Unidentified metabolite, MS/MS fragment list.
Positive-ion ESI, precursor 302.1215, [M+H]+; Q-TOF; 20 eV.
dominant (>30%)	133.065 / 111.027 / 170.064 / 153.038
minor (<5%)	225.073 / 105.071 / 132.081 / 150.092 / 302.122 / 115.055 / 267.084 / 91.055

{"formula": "C17H19NO2S", "smiles": "Cc1ccc(CCC(=O)NC2c3ccccc3CC2O)s1", "name": "N-[(1R,2S)-2-hydroxy-2,3-dihydro-1H-inden-1-yl]-3-(5-methylthiophen-2-yl)propanamide"}
